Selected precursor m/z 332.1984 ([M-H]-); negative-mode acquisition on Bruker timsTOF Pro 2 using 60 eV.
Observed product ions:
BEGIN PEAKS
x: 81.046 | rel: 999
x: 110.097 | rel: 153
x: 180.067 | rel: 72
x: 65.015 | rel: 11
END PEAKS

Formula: C18H27N3O3
Smiles: C12CCC(C(=O)O)(C1)C(NC(=O)c1cc(C)nn1C(CC)CC)C2
